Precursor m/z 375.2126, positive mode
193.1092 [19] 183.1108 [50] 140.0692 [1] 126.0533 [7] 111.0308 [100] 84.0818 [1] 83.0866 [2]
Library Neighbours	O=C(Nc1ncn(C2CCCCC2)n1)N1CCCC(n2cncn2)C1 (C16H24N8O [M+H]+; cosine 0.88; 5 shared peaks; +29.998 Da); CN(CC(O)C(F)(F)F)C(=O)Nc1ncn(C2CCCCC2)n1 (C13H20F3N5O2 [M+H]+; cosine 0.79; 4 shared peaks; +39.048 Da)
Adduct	[M+H]+
Formula	C16H25F3N6O
Groups	tertiary amine, urea, piperazine, trifluoromethyl
Smiles	C1CCCC(n2cnc(NC(=O)N3CCN(CC(F)(F)F)C(C)C3)n2)C1
Instrument	Bruker timsTOF Pro 2
Collision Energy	40 eV
Ccs	194.7
